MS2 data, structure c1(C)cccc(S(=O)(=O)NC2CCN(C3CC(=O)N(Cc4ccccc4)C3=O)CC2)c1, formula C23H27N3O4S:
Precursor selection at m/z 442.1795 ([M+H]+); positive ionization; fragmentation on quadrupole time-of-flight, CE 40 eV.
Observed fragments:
82.0286 [2] <C4H4NO+>
82.0649 [3] <C5H8N+>
83.0727 [12] <C5H9N+>
91.0543 [42] <C7H7+>
96.0809 [3] <C6H10N+>
110.0242 [3] <C5H4NO2+>
110.0963 [6] <C7H12N+>
111.0553 [5] <C5H7N2O+>
136.0760 [2] <C8H10NO+>
139.0506 [17] <C6H7N2O2+>
145.1014 [3]
175.0873 [5] <C10H11N2O+>
217.0976 [100] <C12H13N2O2+>
243.1127 [4] <C14H15N2O2+>
271.1444 [47] <C16H19N2O2+>
281.1319 [3] <C14H21N2O2S+>
307.1111 [2] <C15H19N2O3S+>
